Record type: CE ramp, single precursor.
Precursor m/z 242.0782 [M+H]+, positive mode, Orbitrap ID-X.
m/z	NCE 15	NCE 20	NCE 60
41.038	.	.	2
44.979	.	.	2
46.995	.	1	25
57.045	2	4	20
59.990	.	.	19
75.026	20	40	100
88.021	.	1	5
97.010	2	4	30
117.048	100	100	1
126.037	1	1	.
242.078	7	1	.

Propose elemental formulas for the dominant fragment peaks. 117.048 C4H9N2S+, 97.010 C5H5S+, 59.990 CH2NS+, 57.045 C2H5N2+, 46.995 CH3S+. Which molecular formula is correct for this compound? C10H15N3S2. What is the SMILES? CCSC1=NCN(Cc2cccs2)CN1.
